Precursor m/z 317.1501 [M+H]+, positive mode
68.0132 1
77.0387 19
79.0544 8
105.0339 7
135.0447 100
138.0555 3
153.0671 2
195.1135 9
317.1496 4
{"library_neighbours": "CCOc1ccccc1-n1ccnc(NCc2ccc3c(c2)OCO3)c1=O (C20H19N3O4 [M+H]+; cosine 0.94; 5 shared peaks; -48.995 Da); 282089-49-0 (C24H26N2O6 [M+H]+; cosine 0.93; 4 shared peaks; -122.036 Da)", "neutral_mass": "316.1423", "formula": "C17H20N2O4", "groups": "amide; benzene ring", "smiles": "CCN(Cc1cccc2c1OCO2)C(=O)c1cc(C(C)C)no1", "name": "N-[(1,3-dioxaindan-4-yl)methyl]-N-ethyl-3-(propan-2-yl)-1,2-oxazole-5-carboxamide", "instrument": "Bruker timsTOF Pro 2", "collision_energy": "20/40/60 eV combined", "ccs": "174.3"}
